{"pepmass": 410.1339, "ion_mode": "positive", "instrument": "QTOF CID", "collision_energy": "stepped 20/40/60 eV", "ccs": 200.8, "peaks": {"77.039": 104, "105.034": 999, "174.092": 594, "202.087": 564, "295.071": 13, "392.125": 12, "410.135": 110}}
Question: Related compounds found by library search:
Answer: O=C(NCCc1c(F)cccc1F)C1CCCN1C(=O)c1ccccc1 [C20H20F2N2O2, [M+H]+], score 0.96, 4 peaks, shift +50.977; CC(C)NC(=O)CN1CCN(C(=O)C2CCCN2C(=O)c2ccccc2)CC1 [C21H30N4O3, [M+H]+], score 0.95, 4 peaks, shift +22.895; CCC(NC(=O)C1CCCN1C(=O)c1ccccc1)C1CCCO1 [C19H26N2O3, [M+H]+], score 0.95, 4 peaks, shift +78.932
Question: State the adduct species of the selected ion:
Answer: [M+H]+
Question: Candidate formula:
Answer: C22H20FN3O2S
Question: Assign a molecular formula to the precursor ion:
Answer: C22H21FN3O2S+
Question: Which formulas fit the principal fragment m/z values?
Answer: 202.087 C12H12NO2+
Question: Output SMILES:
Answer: O=C(c1ccccc1)N1CCCC1C(=O)Nc1ncc(Cc2ccc(F)cc2)s1
